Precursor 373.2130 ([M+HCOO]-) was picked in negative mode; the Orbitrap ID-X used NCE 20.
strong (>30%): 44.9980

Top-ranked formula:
C20H28N2O2
Structure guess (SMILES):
c12ccccc1C(NC(=O)NC1CCOC(C3CC3)C1)CC2(C)C
